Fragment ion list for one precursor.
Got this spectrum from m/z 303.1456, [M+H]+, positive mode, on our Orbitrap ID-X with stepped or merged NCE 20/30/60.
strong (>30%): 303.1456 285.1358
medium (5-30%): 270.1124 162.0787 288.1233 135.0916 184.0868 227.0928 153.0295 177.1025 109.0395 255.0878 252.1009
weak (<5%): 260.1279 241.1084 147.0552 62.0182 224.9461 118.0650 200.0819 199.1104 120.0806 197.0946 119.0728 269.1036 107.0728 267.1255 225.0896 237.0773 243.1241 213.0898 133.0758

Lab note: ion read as [M+H]+, so M = 303.1456 - 1.0073 = 302.1383 Da.
A 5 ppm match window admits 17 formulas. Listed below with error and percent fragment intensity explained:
C8H24ClN6O2P -1.2 ppm, 77%
C15H18N4O3 +1.4 ppm, 83%
C12H19FN4O4 -2.3 ppm, 76%
Consensus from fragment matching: C15H18N4O3 (+1.4 ppm error, RDBE 9).
My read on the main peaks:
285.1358 C15H17N4O2+, loss of water (H2O)
270.1124 C14H14N4O2+, loss of CH5O
227.0928 C12H11N4O+, loss of C3H8O2
184.0868 C11H10N3+, loss of C4H9NO3
162.0787 C9H10N2O+, loss of C6H9N2O2
153.0295 C6H5N2O3+, loss of C9H14N2
135.0916 C8H11N2+, loss of C7H8N2O3
Substructure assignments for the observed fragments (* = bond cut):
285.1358 *C(=O)c1cnn(C)c1C(=O)Nc1cccc(N(C)C)c1C
153.0295 *C(=O)c1c(C(=O)O)cnn1C
The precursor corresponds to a C15H18N4O3 species with structure Cc1c(NC(=O)c2c(C(=O)O)cnn2C)cccc1N(C)C.
